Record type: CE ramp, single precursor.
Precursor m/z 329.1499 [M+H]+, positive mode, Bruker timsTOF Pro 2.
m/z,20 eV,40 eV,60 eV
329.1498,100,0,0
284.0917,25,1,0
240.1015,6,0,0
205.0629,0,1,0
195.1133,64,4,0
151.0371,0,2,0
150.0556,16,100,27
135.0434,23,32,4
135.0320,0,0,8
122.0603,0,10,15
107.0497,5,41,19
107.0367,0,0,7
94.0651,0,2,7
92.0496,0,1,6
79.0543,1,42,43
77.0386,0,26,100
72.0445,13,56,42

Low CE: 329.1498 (C18H21N2O4+) most intense. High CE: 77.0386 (C6H5+) most intense.
Q: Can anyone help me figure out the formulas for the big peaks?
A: 284.0917 C16H14NO4+; 195.1133 C10H15N2O2+; 150.0556 C8H8NO2+; 135.0434 C8H7O2+; 122.0603 C7H8NO+; 107.0497 C7H7O+; 79.0543 C6H7+; 77.0386 C6H5+
Q: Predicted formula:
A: C18H20N2O4
Q: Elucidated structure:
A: COc1cc(C(=O)N(C)C)ccc1NC(=O)C1CC1c1ccco1
Q: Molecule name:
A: 4-[2-(furan-2-yl)cyclopropaneamido]-3-methoxy-N,N-dimethylbenzamide
